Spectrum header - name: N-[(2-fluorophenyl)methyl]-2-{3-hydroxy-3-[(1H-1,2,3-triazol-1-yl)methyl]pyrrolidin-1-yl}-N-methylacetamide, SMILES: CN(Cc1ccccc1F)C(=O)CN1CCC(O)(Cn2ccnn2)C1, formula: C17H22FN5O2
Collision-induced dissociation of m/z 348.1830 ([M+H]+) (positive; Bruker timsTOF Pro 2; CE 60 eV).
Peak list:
70.0652 11 C4H8N+
80.0498 4 C5H6N+
82.0650 21 C5H8N+
83.0289 10
84.0443 11 C4H6NO+
94.0650 12 C6H8N+
95.0736 7
96.0813 79 C6H10N+
98.0053 6
98.0603 23 C5H8NO+
109.0452 100 C7H6F+
112.0757 62 C6H10NO+
CCS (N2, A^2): 183.4
